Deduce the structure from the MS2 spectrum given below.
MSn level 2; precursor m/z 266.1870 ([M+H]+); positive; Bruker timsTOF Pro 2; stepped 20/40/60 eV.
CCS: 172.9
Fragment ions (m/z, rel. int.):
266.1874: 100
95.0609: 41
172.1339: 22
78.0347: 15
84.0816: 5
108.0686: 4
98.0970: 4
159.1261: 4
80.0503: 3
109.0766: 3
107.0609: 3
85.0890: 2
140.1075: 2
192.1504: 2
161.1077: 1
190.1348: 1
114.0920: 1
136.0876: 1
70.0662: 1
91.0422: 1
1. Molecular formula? C14H23N3O2
2. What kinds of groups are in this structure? methoxy; tertiary amine; aniline nitrogen; pyridine; morpholine
3. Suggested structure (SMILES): C1N(Cc2ccnc(N)c2)CC(COC)OC1(C)C
